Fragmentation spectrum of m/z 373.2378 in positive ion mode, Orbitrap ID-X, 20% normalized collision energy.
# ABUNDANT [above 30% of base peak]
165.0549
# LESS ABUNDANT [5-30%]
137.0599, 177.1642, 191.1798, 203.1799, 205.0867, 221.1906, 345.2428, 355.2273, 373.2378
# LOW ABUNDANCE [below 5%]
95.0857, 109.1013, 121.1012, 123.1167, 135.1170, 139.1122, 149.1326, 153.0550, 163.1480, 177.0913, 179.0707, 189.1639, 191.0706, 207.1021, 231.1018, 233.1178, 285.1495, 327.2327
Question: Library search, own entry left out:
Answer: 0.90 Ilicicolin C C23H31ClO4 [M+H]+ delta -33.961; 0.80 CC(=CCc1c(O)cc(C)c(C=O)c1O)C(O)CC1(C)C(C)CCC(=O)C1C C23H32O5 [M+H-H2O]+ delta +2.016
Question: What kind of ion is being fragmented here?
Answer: [M+H]+
Question: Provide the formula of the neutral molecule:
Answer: C23H32O4
Question: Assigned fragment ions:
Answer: 355.2273 C23H31O3+, 345.2428 C22H33O3+, 177.1642 C13H21+, 165.0549 C9H9O3+, 137.0599 C8H9O2+
Question: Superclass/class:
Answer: Carbonyl compounds
Question: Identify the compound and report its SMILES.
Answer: CC(=CCc1c(O)cc(C)c(C=O)c1O)CCC1(C)C(C)CCC(=O)C1C
Question: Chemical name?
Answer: LL-Z1272.Episilon
